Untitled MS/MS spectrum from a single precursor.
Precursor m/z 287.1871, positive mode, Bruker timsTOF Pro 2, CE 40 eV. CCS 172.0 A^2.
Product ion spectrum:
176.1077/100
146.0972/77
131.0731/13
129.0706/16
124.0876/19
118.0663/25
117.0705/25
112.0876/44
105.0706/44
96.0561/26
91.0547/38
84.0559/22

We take [M+H]+, so the intact neutral weighs 287.1871 - 1.0073 = 286.1798 Da.
formula_candidates=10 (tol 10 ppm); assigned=C16H22N4O; error=+1.6 ppm; rdbe=8
Product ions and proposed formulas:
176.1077 C11H14NO+, loss of C5H9N3
146.0972 C10H12N+, loss of C6H11N3O
117.0705 C9H9+, loss of C7H14N4O
112.0876 C5H10N3+, loss of C11H13NO
105.0706 C8H9+, loss of C8H14N4O
96.0561 C4H6N3+, loss of C12H17NO
91.0547 C7H7+, loss of C9H16N4O; benzyl/tropylium
Fragment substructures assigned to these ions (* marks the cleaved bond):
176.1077 *CN1CCOC(c2ccccc2)C1
112.0876 *c1c(C)nnn1CC
105.0706 *CC(*)c1ccccc1
91.0547 *C(*)c1ccccc1
Note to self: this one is CCn1nnc(C)c1CN1CCOC(c2ccccc2)C1, C16H22N4O.
